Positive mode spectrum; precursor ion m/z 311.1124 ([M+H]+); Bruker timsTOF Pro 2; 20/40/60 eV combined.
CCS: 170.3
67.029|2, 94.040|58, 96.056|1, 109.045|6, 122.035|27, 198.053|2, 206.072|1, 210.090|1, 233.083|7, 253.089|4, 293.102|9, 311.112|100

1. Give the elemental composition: C14H13F3N4O
2. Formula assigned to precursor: C14H14F3N4O+
3. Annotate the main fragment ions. 293.102 C14H12F3N4+, 122.035 C5H4N3O+, 94.040 C4H4N3+
4. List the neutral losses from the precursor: H2O (water) to 293.102
5. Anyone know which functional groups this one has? amide, benzene ring, trifluoromethyl
6. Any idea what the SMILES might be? C(=O)(Nc1ccccc1CCC(F)(F)F)c1nccnc1N
